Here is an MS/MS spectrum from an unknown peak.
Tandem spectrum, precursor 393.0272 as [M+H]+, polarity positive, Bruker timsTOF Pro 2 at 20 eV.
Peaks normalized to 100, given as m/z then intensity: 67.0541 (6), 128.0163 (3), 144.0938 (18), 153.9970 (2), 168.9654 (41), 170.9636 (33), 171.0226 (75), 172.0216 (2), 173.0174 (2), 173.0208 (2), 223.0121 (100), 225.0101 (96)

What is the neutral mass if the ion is [M+H]+? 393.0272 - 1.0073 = 392.0199 Da.
The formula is C17H17BrN2O2S (+1.3 ppm, RDBE 10).
Fragment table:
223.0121 C11H12Br+, loss of C6H6N2O2S
168.9654 C7H6Br+, loss of C10H12N2O2S
144.0938 C11H12+, loss of C6H6BrN2O2S
128.0163 C5H6NOS+, loss of C12H12BrNO
67.0541 C5H7+, loss of C12H11BrN2O2S
Q: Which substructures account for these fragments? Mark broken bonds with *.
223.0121 *C(c1ccc(Br)cc1)C1CCC1
168.9654 *C(*)c1ccc(Br)cc1
144.0938 *c1ccc(C(*)C2CCC2)cc1
128.0163 *c1cc(C(N)=O)cs1
Match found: C17H17BrN2O2S / NC(=O)c1csc(C(=O)NC(c2ccc(Br)cc2)C2CCC2)c1
